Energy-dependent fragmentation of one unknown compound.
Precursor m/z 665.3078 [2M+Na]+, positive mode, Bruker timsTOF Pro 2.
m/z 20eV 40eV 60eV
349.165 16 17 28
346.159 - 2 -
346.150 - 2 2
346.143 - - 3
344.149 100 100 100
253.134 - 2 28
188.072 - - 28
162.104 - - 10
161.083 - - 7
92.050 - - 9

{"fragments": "344.149 C18H19N5NaO+, 253.134 C16H17N2O+", "formula": "C18H19N5O", "smiles": "N#CC1(c2ccc(C(=O)N3CCCC3Cn3ccnn3)cc2)CC1", "name": "1-{4-[(2S)-2-[(1H-1,2,3-triazol-1-yl)methyl]pyrrolidine-1-carbonyl]phenyl}cyclopropane-1-carbonitrile"}
